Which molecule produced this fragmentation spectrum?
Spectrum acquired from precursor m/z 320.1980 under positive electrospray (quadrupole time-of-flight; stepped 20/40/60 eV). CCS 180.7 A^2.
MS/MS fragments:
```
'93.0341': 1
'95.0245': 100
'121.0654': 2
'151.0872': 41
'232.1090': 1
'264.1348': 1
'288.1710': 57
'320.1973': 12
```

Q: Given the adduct [M+H]+, what is the neutral mass? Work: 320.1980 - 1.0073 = 319.1907 Da.
10 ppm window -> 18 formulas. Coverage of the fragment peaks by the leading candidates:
C10H25N9OS +1.4 ppm, 100%
C15H30NO4P -1.6 ppm, 98%
C17H25N3O3 +3.5 ppm, 100%
C11H26N7O2P +6.8 ppm, 100%
C10H22FN9O2 +8.4 ppm, 100%
Tied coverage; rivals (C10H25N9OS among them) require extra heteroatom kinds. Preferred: C17H25N3O3, +3.5 ppm, RDBE 7.
Interpretation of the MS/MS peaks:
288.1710 C16H22N3O2+, loss of methanol (CH4O)
151.0872 C8H11N2O+, loss of C9H15NO2
95.0245 C4H3N2O+, loss of C13H23NO2
Bond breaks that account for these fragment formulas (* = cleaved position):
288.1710 *C(=O)C1C2CCC(C2)C1NC(=O)c1cnn(C(C)(C)C)c1
151.0872 *C(=O)c1cnn(C(C)(C)C)c1
95.0245 *C(=O)c1cnn(*)c1
Correct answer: COC(=O)C1C2CCC(C2)C1NC(=O)c1cnn(C(C)(C)C)c1 with formula C17H25N3O3
